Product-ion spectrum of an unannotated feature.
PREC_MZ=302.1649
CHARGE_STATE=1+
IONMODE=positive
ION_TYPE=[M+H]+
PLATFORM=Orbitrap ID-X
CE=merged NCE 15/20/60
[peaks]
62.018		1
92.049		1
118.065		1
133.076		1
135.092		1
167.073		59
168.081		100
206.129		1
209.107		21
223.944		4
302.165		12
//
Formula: C20H19N3
Name: 4-[(1E)-1-(diphenylhydrazinylidene)ethyl]aniline
Smiles: CC(=NN(c1ccccc1)c1ccccc1)c1ccc(N)cc1
